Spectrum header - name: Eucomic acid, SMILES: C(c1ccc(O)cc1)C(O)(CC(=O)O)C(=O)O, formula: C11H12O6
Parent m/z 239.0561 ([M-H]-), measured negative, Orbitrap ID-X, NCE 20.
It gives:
Peak m/z: 239.0566, 179.0352, 177.0560, 149.0609, 107.0503, 195.0667, 221.0459, 133.0659
Intensity: 1.00, 0.61, 0.30, 0.25, 0.07, 0.06, 0.03, 0.02
label: C11H11O6-, C9H7O4-, C10H9O3-, C9H9O2-, C7H7O-, C10H11O4-, C11H9O5-, C9H9O-
